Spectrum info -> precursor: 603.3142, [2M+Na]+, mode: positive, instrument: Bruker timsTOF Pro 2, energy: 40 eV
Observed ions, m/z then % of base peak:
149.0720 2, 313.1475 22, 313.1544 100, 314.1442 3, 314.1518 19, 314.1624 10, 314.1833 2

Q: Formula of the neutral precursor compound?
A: C16H22N2O3
Q: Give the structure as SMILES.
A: CN1CCOc2ccc(C(=O)N3CCC(CCO)C3)cc21
Q: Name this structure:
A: 2-[1-(4-methyl-3,4-dihydro-2H-1,4-benzoxazine-6-carbonyl)pyrrolidin-3-yl]ethan-1-ol
